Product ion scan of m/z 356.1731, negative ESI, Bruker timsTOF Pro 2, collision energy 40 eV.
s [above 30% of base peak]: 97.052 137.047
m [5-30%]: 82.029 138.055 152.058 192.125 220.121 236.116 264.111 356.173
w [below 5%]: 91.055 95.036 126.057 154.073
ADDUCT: [M-H]-
NEUTRAL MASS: 357.1801
FORMULA: C18H23N5O3
FRAGMENTS: 264.111 C11H14N5O3-; 236.116 C10H14N5O2-; 220.121 C10H14N5O-; 192.125 C9H14N5-; 152.058 C5H6N5O-; 137.047 C5H5N4O-; 97.052 C3H5N4-; 82.029 C4H4NO-
SMILES: Cn1ncnc1NC(=O)CN1CCCCC(OCc2ccccc2)C1=O
